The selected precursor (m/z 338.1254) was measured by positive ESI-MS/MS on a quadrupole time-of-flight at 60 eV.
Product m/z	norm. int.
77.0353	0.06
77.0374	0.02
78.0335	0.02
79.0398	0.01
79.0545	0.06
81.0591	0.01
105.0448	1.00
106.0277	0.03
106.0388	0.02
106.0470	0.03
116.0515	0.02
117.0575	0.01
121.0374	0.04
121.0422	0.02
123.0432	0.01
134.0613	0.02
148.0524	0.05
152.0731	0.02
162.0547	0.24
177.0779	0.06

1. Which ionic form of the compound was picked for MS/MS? [M+H]+
2. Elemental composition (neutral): C17H15N5O3
3. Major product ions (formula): 177.0779 C8H9N4O+, 162.0547 C9H8NO2+, 148.0524 C7H6N3O+, 106.0277 C6H4NO+, 105.0448 C6H5N2+
4. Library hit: 2-oxo-N-{[3-(pyridin-4-yl)-1,2,4-oxadiazol-5-yl]methyl}-1H,2H,5H,6H,7H-cyclopenta[b]pyridine-3-carboxamide
5. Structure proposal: O=C(NCc1nc(-c2ccncc2)no1)c1cc2c([nH]c1=O)CCC2
